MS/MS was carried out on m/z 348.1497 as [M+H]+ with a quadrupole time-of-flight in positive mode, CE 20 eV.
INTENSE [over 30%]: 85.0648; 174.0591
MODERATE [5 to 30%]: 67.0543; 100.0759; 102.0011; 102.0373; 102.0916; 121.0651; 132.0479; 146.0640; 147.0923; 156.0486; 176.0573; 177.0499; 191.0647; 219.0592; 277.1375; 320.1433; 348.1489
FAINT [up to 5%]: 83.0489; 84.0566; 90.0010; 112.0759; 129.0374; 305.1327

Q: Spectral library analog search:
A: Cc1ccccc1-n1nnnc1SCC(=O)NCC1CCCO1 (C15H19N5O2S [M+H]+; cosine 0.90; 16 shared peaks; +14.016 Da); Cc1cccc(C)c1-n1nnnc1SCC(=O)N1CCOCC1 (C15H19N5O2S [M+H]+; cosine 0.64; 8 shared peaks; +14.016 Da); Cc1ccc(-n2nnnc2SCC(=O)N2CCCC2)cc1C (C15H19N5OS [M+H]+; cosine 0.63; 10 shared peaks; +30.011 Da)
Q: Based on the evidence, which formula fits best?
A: C16H21N5O2S
Q: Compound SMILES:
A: Cc1ccc(C)c(-n2nnnc2SCC(=O)NCC2CCCO2)c1
